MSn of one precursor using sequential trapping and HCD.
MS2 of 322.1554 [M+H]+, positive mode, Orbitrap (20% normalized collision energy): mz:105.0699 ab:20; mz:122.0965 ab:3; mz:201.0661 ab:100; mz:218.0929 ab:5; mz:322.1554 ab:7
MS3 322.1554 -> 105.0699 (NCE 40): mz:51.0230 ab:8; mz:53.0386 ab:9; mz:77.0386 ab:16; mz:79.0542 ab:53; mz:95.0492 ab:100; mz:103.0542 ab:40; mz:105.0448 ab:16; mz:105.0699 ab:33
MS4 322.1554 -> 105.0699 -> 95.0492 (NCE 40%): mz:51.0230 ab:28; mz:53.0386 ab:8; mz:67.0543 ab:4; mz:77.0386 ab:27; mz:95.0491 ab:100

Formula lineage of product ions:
C19H20N3O2+ -(C11H11N3O2)-> C8H9+
Top-ranked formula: C19H19N3O2
Assign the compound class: Organoheterocyclic compounds > Diazanaphthalenes > Benzodiazines
Structural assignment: c1ccc2nc(CCC(=O)NC(C)c3ccccc3)[nH]c(=O)c2c1
